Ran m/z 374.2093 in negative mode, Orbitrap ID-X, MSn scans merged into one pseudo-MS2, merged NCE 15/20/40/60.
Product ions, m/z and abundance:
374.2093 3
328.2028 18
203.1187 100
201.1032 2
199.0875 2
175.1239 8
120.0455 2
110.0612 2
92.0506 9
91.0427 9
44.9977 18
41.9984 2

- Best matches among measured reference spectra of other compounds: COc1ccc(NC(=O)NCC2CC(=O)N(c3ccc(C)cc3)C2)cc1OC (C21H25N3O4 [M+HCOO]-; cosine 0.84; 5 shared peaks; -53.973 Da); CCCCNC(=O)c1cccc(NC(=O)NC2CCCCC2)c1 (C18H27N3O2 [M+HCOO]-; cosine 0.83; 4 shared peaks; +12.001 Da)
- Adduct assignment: [M+HCOO]-
- What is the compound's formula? C19H27N3O2
- What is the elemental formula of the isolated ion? C20H28N3O4-
- Major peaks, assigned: 328.2028 C19H26N3O2-, 203.1187 C12H15N2O-, 175.1239 C11H15N2-, 92.0506 C6H6N-, 91.0427 C6H5N-
- In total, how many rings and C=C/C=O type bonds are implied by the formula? 8
- Elucidated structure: O=C(Nc1cccc(C(=O)N2CCCCC2)c1)NC1CCCCC1
